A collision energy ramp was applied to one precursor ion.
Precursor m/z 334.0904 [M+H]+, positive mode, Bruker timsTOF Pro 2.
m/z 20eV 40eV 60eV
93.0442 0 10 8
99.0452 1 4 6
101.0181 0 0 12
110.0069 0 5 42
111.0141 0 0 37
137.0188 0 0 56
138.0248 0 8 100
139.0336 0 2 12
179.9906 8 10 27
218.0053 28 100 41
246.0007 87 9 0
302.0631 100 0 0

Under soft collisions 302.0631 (C11H16N3O3S2+) leads; under hard collisions 138.0248 (C6H6N2S+) leads.
{"fragments": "302.0631 C11H16N3O3S2+; 246.0007 C7H8N3O3S2+; 218.0053 C6H8N3O2S2+; 139.0336 C6H7N2S+; 138.0248 C6H6N2S+; 101.0181 C3H5N2S+", "formula": "C12H19N3O4S2", "smiles": "COC1CC1C(=O)Nc1ncc(S(=O)(=O)NC(C)(C)C)s1"}
